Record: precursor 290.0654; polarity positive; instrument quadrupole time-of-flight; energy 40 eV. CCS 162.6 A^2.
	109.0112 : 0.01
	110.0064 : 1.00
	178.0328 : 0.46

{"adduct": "[M+H]+", "neutral_mass": "289.0573", "formula": "C15H12FNO2S", "name": "4-[(2-fluorophenoxy)methyl]-5-methyl-2-(thiophen-2-yl)-1,3-oxazole", "smiles": "Cc1oc(-c2cccs2)nc1COc1ccccc1F"}
